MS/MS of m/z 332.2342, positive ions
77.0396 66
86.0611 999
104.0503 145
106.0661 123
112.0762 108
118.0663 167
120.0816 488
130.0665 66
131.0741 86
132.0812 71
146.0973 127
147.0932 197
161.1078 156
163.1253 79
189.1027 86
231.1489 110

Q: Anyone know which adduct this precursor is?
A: [M+H]+
Q: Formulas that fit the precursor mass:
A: C16H30FN3O3 (-0.6 ppm), C12H29N9S (+0.8 ppm), C18H34ClNO2 (-2.7 ppm), C19H29N3O2 (+2.9 ppm), C14H27F2N7 (-8.1 ppm); 13 CHNOPSFCl formulas within 10 ppm
Q: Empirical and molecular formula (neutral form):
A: C19H29N3O2
Q: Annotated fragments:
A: 161.1078 C10H13N2+; 147.0932 C9H11N2+; 120.0816 C8H10N+; 118.0663 C8H8N+; 86.0611 C4H8NO+
Q: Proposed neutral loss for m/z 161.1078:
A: C9H17NO2
Q: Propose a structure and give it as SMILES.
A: CC(C)(C)C(=O)NCCCC(=O)N1CCN(c2ccccc2)CC1
Q: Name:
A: 2,2-dimethyl-N-[4-oxo-4-(4-phenylpiperazin-1-yl)butyl]propanamide
Q: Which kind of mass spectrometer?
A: Bruker timsTOF Pro 2
Q: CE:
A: 60 eV
Q: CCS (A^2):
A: 185.9
